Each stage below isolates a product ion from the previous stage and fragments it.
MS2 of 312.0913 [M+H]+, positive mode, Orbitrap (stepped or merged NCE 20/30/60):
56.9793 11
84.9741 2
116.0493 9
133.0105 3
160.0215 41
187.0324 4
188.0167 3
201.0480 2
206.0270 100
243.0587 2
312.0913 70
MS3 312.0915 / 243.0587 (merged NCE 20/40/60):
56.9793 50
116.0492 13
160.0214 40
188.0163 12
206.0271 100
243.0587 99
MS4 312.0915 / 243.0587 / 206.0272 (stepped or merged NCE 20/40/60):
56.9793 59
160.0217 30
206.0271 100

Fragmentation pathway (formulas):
C15H14N5OS+, minus C2H3N3 gives C13H11N2OS+
{"formula": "C15H13N5OS", "smiles": "O=C(c1csc(-c2ccccc2)n1)N1CC(n2nccn2)C1"}
